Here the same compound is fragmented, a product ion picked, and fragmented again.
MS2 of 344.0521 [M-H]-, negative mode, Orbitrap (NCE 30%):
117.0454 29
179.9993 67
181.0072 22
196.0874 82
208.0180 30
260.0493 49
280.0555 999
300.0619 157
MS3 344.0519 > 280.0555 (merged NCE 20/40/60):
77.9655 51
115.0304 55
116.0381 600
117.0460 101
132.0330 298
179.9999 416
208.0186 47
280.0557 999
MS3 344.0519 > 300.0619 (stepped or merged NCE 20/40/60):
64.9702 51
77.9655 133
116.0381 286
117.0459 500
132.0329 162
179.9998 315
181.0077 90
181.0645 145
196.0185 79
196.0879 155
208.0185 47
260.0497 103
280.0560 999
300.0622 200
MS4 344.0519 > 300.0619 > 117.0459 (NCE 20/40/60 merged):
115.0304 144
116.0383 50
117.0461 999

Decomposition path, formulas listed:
C13H12F2N3O4S- -(CHFO2)-> C12H11FN3O2S-
C13H12F2N3O4S- -(CO2)-> C12H12F2N3O2S- -(C5H7F2NO2S)-> C7H5N2-
1. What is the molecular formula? C13H13F2N3O4S
2. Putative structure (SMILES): O=C(O)C1CN(S(=O)(=O)c2c[nH]c3ncccc23)CCC1(F)F
